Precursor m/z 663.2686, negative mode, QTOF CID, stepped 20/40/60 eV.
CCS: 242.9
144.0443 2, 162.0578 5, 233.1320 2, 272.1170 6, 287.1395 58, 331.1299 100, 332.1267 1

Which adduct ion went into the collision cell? [2M-H]-. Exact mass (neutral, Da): 332.1372. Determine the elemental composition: C17H20N2O5. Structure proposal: C1N(C(=O)c2cccc3c2OC(C)C(=O)N3)CCCC1(C)C(=O)O.
